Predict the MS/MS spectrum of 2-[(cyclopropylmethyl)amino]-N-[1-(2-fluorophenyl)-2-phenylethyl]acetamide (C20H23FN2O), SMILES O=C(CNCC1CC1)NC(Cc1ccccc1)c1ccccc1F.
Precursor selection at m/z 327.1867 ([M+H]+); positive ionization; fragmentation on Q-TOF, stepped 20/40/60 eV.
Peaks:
strong (>30%): 199.0924
medium (5-30%): 327.1869 179.0859 121.0452 178.0782 84.0808 184.0683 103.0544 129.1026 183.0610 273.1399 101.0387
